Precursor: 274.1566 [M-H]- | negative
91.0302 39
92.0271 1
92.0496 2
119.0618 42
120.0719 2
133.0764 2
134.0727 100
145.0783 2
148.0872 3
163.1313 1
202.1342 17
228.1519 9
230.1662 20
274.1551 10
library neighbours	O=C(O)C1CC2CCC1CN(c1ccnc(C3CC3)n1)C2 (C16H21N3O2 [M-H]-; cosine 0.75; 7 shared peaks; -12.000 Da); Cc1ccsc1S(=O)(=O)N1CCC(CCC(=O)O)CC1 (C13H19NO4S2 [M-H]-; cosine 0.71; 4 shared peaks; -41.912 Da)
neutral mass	275.1634
formula	C15H21N3O2
fragments	230.1662 C14H20N3-, 228.1519 C14H18N3-, 202.1342 C12H16N3-, 134.0727 C7H8N3-, 119.0618 C7H7N2-, 91.0302 C5H3N2-
groups	carboxylic acid, piperidine, pyrimidine
smiles	O=C(O)CCC1CCCN(c2ccnc(C3CC3)n2)C1
instrument	Bruker timsTOF Pro 2
collision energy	40 eV
ccs	174.5
